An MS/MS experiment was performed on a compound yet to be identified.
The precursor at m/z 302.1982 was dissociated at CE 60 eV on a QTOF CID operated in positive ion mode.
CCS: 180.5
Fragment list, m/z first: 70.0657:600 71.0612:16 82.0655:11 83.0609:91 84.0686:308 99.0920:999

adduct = [M+H]+
formula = C16H23N5O
smiles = C1NCCN(C)C1C(=O)N1CCc2nc(C3CC3)ncc2C1
